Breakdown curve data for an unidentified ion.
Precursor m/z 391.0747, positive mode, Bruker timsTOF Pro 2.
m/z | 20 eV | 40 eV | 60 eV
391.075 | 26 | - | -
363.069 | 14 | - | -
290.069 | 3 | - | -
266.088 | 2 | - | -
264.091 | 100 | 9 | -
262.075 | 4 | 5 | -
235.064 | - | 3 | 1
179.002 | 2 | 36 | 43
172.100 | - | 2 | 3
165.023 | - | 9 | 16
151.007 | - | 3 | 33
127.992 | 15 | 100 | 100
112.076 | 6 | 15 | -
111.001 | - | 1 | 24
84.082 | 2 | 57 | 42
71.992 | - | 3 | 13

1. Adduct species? [M+H]+
2. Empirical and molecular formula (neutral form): C16H15ClN6O2S
3. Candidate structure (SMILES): O=C(Nc1cnns1)N1CCCC(c2nc(-c3ccc(Cl)cc3)no2)C1
